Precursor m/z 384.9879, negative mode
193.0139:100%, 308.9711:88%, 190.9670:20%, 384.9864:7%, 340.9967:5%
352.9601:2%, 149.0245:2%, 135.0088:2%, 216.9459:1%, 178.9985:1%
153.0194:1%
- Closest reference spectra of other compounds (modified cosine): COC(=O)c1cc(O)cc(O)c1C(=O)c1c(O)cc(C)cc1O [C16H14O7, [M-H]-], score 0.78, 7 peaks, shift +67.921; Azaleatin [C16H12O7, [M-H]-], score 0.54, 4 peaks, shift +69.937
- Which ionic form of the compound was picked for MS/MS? [M-H]-
- Formulas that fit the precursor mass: C9H4F5N6O4P (0.0 ppm), C16H12Cl2O7 (-2.2 ppm), C12H3F4N6O3P (+3.0 ppm), C12H7FN4O8S (-4.4 ppm); 114 CHNOPSFCl formulas within 5 ppm
- Which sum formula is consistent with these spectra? C16H12Cl2O7
- Which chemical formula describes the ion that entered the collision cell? C16H11Cl2O7-
- Annotate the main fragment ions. 340.9967 C15H11Cl2O5-; 308.9711 C14H7Cl2O4-; 190.9670 C7H5Cl2O2-
- Which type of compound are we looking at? Benzenoids > Benzene and substituted derivatives > Benzophenones
- SMILES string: COc1c(Cl)c(C)c(Cl)c(O)c1C(=O)c1c(O)cc(O)cc1C(=O)O
- Instrument: Orbitrap ID-X
- Collision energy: NCE 20%
